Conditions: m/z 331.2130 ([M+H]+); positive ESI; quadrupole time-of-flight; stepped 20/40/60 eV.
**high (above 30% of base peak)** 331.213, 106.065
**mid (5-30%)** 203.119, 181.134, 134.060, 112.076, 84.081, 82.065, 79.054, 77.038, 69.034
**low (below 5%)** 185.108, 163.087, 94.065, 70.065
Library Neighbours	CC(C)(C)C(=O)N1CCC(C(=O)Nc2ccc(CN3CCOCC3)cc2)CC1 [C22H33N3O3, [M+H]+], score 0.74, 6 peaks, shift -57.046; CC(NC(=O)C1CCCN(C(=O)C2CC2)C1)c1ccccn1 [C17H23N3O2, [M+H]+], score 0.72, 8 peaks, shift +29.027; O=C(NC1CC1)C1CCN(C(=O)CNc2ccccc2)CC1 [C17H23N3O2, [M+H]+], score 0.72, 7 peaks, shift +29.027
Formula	C18H26N4O2
Smiles	Cc1cc(C)nc(C(=O)N2CCC2CNC(=O)C2CCN(C)C2)c1
